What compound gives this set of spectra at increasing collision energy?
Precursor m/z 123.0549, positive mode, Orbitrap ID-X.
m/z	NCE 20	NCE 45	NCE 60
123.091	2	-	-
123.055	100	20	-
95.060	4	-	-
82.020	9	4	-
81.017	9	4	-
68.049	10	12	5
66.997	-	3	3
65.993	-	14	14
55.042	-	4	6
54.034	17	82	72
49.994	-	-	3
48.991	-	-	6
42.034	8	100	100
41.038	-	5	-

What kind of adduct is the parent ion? [M+H-H2O]+. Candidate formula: C6H8N2O2. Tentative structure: Cc1cn(C)nc1C(=O)O.
